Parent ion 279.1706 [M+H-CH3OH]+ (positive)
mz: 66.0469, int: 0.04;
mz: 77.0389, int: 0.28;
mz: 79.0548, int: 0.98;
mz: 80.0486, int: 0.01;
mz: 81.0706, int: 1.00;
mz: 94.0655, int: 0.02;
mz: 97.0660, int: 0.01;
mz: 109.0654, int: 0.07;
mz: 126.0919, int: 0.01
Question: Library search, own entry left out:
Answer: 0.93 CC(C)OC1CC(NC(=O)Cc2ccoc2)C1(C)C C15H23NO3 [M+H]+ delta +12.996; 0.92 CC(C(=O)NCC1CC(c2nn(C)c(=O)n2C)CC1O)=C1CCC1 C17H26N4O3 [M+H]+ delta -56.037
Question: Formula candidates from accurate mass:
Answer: C16H26N2O4 (+0.9 ppm), C13H27FN2O5 (-2.8 ppm), C17H22N6 (-3.4 ppm), C11H27ClN6O2 (+3.7 ppm), C19H25F3 (-4.2 ppm); 22 CHNOPSFCl formulas within 10 ppm
Question: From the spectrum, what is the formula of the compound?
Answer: C16H26N2O4
Question: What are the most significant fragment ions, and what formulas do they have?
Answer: 81.0706 C6H9+; 79.0548 C6H7+; 77.0389 C6H5+
Question: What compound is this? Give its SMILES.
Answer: COC1(C(=O)N2CC3COCCC3(C(N)=O)C2)CCCCC1
Question: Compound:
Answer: (3aR,7aR)-2-(1-methoxycyclohexanecarbonyl)-octahydropyrano[3,4-c]pyrrole-7a-carboxamide
Question: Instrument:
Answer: Bruker timsTOF Pro 2
Question: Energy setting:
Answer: 60 eV
Question: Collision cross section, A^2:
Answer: 164.8
